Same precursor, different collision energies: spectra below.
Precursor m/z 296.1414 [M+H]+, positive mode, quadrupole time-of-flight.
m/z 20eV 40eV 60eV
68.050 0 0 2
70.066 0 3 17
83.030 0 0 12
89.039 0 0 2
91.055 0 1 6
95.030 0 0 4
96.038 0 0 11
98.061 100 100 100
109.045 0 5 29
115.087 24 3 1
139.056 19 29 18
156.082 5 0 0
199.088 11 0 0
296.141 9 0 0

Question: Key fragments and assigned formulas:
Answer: 199.088 C9H12FN2O2+; 139.056 C8H8FO+; 115.087 C5H11N2O+; 109.045 C7H6F+; 98.061 C5H8NO+; 83.030 C5H4F+; 70.066 C4H8N+
Question: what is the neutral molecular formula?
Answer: C14H18FN3O3
Question: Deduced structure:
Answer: COc1cc(F)cc(CNC(=O)NC2CC(=O)N(C)C2)c1
